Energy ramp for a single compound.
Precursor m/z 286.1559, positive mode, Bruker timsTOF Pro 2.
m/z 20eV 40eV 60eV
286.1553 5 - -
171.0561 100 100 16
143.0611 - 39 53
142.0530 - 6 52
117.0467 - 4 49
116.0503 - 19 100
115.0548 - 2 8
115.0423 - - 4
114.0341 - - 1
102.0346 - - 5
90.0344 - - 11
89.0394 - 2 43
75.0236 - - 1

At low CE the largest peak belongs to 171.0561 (C10H7N2O+); by high CE, 116.0503 (C8H6N+) is largest.
{"adduct": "[M+H]+", "fragments": "171.0561 C10H7N2O+, 143.0611 C9H7N2+, 142.0530 C9H6N2+, 116.0503 C8H6N+, 90.0344 C6H4N+, 89.0394 C7H5+", "formula": "C16H19N3O2", "smiles": "CC1COCCN(C(=O)c2ccc(-n3cccn3)cc2)C1", "name": "6-methyl-4-[4-(1H-pyrazol-1-yl)benzoyl]-1,4-oxazepane"}
